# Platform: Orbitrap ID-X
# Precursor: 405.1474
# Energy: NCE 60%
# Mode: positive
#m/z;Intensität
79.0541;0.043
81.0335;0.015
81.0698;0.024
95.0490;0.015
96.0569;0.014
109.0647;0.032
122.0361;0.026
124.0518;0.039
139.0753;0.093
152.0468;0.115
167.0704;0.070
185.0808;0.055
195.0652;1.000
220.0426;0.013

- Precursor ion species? [M+H]+
- Give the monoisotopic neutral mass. 404.1406
- Proposed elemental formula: C20H24N2O5S
- In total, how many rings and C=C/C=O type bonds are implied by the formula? 10
- Key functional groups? amide, methoxy, benzene ring, thiophene
- Structure, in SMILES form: COc1cc(C(=O)Nc2sc3c(c2C(N)=O)CCCCC3)cc(OC)c1OC
